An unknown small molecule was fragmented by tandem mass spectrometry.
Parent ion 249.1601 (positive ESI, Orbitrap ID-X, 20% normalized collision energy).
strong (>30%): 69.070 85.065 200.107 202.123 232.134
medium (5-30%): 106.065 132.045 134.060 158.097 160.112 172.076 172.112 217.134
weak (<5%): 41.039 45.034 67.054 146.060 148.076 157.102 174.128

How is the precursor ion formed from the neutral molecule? [M+H]+. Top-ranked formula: C14H20N2O2. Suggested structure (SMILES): COC1(CC(=O)Nc2cccc(CN)c2)CCC1.
